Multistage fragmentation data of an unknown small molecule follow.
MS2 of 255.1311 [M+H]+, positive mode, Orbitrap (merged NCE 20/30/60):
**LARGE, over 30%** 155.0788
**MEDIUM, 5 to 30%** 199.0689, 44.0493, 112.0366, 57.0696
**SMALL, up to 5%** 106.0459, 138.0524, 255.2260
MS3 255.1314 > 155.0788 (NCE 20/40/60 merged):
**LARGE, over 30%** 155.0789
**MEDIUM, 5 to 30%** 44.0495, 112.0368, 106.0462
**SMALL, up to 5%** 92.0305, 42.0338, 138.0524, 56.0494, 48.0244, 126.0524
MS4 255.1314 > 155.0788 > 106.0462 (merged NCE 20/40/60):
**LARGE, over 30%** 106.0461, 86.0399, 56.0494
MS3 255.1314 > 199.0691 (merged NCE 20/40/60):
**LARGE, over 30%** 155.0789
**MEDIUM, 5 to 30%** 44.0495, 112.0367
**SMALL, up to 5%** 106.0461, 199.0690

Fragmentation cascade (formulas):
C10H18F3N2O2+ -(C5H8O2)-> C5H10F3N2+ -(CH4FN)-> C4H6F2N+
C10H18F3N2O2+ -(C4H8)-> C6H10F3N2O2+
1. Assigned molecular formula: C10H17F3N2O2
2. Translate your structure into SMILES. FC(F)(F)C1CN(C(=O)OC(C)(C)C)CCN1
